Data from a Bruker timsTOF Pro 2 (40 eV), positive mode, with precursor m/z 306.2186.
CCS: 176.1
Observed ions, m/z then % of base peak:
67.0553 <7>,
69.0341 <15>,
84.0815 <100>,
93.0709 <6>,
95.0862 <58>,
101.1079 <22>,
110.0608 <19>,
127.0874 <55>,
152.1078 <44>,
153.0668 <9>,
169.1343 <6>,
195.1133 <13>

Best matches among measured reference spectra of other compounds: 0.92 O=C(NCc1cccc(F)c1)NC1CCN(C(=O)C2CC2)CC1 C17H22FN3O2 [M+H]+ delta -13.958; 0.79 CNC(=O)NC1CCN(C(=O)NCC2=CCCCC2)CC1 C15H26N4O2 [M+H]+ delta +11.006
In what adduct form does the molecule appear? [M+H]+
Formula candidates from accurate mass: C10H27N9S (+1.0 ppm), C15H32NO3P (-2.2 ppm), C17H27N3O2 (+3.3 ppm), C12H25F2N7 (-8.6 ppm); 10 CHNOPSFCl formulas within 10 ppm
Top-ranked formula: C17H27N3O2
What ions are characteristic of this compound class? 84.0815 = tetrahydropyridinium (piperidine type)
Identify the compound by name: 3-[(cyclohex-1-en-1-yl)methyl]-1-(1-cyclopropanecarbonylpiperidin-4-yl)urea
Candidate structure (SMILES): O=C(NCC1=CCCCC1)NC1CCN(C(=O)C2CC2)CC1
